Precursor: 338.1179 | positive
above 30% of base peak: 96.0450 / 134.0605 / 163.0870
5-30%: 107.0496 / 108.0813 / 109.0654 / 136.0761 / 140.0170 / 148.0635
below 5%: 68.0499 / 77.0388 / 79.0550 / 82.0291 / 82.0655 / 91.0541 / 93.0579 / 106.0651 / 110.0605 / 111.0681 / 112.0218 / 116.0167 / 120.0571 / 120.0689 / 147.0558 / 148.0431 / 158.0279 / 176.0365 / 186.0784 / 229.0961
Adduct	[M+H]+
Formula	C15H19N3O4S
Fragments	163.0870 C9H11N2O+, 148.0635 C8H8N2O+, 147.0558 C8H7N2O+, 109.0654 C7H9O+, 107.0496 C7H7O+
Smiles	COc1cc(C)ccc1-c1noc(CC2CNCCS2(=O)=O)n1
Instrument	Bruker timsTOF Pro 2
Collision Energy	40 eV
